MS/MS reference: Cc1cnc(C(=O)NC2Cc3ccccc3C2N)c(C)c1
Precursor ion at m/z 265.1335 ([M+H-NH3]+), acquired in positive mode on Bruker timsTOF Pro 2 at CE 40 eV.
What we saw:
S (above 30% of base peak) | 106.066 [C7H8N+]
M (5-30%) | 77.039 [C6H5+], 79.055 [C6H7+], 115.055 [C9H7+], 124.076
W (below 5%) | 247.124 [C17H15N2+]
